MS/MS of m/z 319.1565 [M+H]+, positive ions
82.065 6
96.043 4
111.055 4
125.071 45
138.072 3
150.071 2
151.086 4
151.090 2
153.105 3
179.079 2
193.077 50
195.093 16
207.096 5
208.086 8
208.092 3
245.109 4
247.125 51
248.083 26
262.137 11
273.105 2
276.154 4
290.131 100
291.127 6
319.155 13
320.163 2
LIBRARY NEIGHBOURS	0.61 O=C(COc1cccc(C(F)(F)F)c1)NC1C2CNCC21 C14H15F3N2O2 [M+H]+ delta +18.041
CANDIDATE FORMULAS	C16H19FN4O2 (+0.1 ppm), C17H23N2O2P (-1.5 ppm), C19H26S2 (+5.1 ppm); 38 CHNOPSFCl formulas within 10 ppm
FORMULA	C16H19FN4O2
FRAGMENTS	290.131 C15H17FN3O2+, 247.125 C14H16FN2O+, 193.077 C10H10FN2O+
SMILES	O=C(NC1C2CNCC21)N1CCN(c2cccc(F)c2)C(=O)C1
INSTRUMENT	Bruker timsTOF Pro 2
COLLISION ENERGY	20 eV
CCS	174.6
